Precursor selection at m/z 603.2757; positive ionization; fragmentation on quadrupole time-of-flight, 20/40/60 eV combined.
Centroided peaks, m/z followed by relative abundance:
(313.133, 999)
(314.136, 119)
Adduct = [2M+Na]+
Neutral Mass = 290.1431
Formula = C16H19FN2O2
Fragments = 313.133 C16H19FN2NaO2+
